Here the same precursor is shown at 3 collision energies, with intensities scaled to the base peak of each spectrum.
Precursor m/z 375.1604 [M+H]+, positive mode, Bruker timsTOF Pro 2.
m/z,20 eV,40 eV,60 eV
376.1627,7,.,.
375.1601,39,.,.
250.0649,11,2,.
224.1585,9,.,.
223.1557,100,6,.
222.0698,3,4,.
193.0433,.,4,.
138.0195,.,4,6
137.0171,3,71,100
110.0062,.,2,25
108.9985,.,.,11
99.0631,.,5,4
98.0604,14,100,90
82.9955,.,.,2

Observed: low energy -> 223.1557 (C11H19N4O+) base peak; high energy -> 137.0171 (C6H5N2S+) base peak.
fragments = 250.0649 C11H12N3O2S+; 223.1557 C11H19N4O+; 137.0171 C6H5N2S+; 98.0604 C5H8NO+
formula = C17H22N6O2S
smiles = CC(C)Cn1ncnc1CN1CCOCC1c1nc(-c2cccs2)no1
